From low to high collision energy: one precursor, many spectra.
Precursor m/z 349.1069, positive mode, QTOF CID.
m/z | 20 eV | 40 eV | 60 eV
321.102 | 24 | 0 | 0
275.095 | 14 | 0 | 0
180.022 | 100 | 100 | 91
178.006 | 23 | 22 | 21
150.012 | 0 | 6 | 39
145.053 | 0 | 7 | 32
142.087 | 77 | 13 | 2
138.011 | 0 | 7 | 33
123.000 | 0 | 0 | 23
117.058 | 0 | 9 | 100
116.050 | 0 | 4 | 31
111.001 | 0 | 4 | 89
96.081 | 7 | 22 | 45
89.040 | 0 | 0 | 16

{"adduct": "[M+H]+", "fragments": "142.087 C7H12NO2+; 117.058 C8H7N+; 116.050 C8H6N+; 111.001 C6H4Cl+; 96.081 C6H10N+; 89.040 C7H5+", "formula": "C16H17ClN4O3", "smiles": "CC1CN(C(=O)c2cn(-c3cccc(Cl)c3)nn2)CCC1C(=O)O"}
